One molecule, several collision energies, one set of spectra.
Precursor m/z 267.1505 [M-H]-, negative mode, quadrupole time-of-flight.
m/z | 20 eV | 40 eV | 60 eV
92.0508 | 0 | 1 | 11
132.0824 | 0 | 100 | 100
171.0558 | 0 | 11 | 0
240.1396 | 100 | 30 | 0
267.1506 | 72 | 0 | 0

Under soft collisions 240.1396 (C16H18NO-) leads; under hard collisions 132.0824 (C9H10N-) leads.
Annotate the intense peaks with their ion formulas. 240.1396 C16H18NO-; 171.0558 C10H7N2O-; 132.0824 C9H10N-; 92.0508 C6H6N-
Molecular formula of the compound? C17H20N2O
Suggested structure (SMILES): CC(C)(C#N)c1ccc(NC(=O)C2CC=CCC2)cc1
